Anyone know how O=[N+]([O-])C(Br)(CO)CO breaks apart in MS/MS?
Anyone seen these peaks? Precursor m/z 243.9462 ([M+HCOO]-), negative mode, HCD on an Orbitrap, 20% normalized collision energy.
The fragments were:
44.9977, 42
45.9929, 16 NO2-
78.9184, 66 Br-
88.0035, 5 C2H2NO3-
118.0140, 3 C3H4NO4-
124.9239, 6
167.9296, 100 C2H3BrNO3-
